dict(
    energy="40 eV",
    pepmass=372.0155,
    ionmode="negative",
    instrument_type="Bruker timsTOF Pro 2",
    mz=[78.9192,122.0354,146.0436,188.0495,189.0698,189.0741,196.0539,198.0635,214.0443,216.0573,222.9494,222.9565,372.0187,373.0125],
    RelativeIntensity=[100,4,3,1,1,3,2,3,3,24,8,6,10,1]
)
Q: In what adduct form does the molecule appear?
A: [M-H]-
Q: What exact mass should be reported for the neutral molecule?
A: 373.0226
Q: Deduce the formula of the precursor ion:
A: C17H12BrFN3O-
Q: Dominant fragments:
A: 122.0354 C5H4N3O-, 78.9192 Br-
Q: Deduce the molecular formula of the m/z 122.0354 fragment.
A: C5H4N3O-
Q: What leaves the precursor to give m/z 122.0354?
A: C12H8BrF
Q: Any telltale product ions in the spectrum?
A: 78.9192 = bromide
Q: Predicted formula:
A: C17H13BrFN3O
Q: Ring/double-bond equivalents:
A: 12
Q: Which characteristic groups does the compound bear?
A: amide, benzene ring, pyrazole, aryl fluoride, aryl bromide
Q: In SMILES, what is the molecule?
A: Cc1cc(NC(=O)c2cccc(Br)c2)nn1-c1cccc(F)c1
